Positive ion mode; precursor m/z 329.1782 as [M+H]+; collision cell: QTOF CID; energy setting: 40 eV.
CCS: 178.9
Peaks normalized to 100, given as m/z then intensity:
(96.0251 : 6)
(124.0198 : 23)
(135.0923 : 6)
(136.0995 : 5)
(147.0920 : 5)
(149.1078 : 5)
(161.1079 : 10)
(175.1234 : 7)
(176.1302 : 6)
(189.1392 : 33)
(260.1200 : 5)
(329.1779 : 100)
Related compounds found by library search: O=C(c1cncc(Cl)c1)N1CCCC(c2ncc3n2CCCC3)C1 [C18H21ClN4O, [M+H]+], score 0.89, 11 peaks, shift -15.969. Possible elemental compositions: C15H30F2OS2 (+0.9 ppm), C16H26FN2O2P (-2.0 ppm), C18H21FN4O (+3.0 ppm), C10H20N10O3 (-3.2 ppm), C18H29FS2 (+4.4 ppm); 38 CHNOPSFCl formulas within 10 ppm. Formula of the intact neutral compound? C18H21FN4O. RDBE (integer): 10. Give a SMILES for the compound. O=C(c1cncc(F)c1)N1CCCC(c2ncc3n2CCCC3)C1.
